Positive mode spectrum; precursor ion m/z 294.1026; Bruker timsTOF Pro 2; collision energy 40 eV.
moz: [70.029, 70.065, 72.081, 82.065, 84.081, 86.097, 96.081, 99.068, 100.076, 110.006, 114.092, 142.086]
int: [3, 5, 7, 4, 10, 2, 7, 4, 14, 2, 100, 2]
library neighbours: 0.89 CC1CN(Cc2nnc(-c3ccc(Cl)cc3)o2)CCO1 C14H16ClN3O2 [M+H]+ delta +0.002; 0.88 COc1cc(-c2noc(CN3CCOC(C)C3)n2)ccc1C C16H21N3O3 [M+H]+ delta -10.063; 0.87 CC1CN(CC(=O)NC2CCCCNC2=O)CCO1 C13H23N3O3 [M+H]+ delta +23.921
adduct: [M+H]+
neutral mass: 293.0946
formula: C12H15N5O2S
fragments: 114.092 C6H12NO+, 100.076 C5H10NO+, 84.081 C5H10N+
smiles: CC1CN(C(=O)Cn2nnc(-c3cccs3)n2)CCO1
